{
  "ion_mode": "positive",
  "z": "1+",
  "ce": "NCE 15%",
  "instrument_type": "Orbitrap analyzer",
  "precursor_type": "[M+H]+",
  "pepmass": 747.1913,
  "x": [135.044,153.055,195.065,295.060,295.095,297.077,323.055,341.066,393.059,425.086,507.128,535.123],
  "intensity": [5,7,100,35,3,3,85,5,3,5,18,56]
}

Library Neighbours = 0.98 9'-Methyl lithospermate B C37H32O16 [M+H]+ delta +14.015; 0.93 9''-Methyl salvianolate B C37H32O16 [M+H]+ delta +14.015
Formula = C38H34O16
Fragments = 535.123 C28H23O11+, 507.128 C27H23O10+, 425.086 C22H17O9+, 341.066 C18H13O7+, 323.055 C18H11O6+, 295.060 C17H11O5+, 195.065 C10H11O4+, 153.055 C8H9O3+
Np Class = Shikimates and Phenylpropanoids; Lignans
Smiles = Oc1ccc(C=CC(=O)OC(Cc2ccc(O)c(O)c2)C(=O)OC)c2c1OC(c1ccc(O)c(O)c1)C2C(=O)OC(Cc1ccc(O)c(O)c1)C(=O)OC
Name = Dimethyl lithospermate B
Reported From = Salvia przewalskii, Cynoglossum stylosum
